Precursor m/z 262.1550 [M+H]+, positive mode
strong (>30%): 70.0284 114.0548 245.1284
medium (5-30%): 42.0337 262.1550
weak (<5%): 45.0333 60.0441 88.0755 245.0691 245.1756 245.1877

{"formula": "C14H19N3O2", "fragments": "245.1284 C14H17N2O2+, 114.0548 C5H8NO2+, 70.0284 C3H4NO+", "groups": "primary amine; urea; benzene ring; morpholine", "smiles": "O1CCN(C(=O)NC2Cc3ccccc3C2N)CC1", "instrument": "Orbitrap ID-X", "collision_energy": "merged NCE 15/20/60"}
